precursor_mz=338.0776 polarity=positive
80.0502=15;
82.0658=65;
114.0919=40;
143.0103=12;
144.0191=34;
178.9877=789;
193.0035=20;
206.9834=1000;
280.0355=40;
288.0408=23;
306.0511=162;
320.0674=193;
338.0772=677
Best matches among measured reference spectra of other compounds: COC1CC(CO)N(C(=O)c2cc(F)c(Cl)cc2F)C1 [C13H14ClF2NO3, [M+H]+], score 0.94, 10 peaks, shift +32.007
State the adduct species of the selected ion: [M+H]+
Monoisotopic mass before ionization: 337.0693
From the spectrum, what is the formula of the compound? C14H15ClF3NO3
Parent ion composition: C14H16ClF3NO3+
What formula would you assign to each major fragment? 320.0674 C14H14ClF3NO2+; 306.0511 C13H12ClF3NO2+; 280.0355 C11H10ClF3NO2+; 178.9877 C7H3ClF3+; 82.0658 C5H8N+
Connectivity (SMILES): COC1CC(CO)N(C(=O)c2cc(Cl)cc(C(F)(F)F)c2)C1
Exam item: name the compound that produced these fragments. [(2S,4R)-1-[3-chloro-5-(trifluoromethyl)benzoyl]-4-methoxypyrrolidin-2-yl]methanol
Instrument: Bruker timsTOF Pro 2
Energy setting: stepped 20/40/60 eV
Collision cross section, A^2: 171.3
